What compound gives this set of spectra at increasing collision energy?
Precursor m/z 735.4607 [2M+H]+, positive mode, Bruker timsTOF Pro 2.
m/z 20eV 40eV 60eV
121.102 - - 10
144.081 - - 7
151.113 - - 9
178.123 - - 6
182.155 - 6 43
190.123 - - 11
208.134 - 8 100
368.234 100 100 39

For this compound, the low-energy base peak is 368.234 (C22H30N3O2+) and the high-energy base peak is 208.134 (C12H18NO2+).
Question: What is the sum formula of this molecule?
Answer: C22H29N3O2
Question: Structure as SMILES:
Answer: O=C(NCCc1cccc2[nH]ccc12)N1CC2(CCOCC2)C2CCCC21
